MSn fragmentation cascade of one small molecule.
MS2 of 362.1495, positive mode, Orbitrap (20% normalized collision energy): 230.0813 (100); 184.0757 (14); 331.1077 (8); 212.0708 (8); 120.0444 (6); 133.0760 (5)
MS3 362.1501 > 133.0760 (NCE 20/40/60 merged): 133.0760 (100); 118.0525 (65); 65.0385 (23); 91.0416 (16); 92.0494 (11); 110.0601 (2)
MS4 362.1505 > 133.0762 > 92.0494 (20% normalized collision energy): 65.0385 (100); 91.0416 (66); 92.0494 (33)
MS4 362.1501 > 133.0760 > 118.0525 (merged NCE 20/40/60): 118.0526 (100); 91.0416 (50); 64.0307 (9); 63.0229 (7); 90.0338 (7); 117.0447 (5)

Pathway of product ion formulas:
C21H20N3O3+ -(C13H11NO3)-> C8H9N2+ -(C2H3N)-> C6H6N+
C21H20N3O3+ -(C13H11NO3)-> C8H9N2+ -(CH3)-> C7H6N2+
Adduct:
[M+H]+
Provide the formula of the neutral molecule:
C21H19N3O3
Structure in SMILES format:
CNC(=O)c1cccc(NC(=O)c2nc(-c3ccccc3)oc2C2CC2)c1
